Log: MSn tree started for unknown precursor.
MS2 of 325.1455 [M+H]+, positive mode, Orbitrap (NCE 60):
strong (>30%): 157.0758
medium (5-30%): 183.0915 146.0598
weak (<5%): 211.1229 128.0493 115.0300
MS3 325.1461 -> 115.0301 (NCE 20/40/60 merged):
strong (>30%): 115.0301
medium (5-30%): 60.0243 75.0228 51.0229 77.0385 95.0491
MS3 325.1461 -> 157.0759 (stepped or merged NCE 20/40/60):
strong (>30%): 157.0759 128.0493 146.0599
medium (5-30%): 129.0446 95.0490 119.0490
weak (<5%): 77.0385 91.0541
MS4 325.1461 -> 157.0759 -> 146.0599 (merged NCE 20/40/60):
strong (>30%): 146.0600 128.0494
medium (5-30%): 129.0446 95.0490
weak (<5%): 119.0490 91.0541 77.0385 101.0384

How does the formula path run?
C18H18FN4O+ -(C14H14N2)-> C4H4FN2O+
C18H18FN4O+ -(C8H9FN2O)-> C10H9N2+
Give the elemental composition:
C18H17FN4O
Canonical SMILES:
Fc1cnc(OC2CCN(c3ccc4ccccc4n3)CC2)nc1
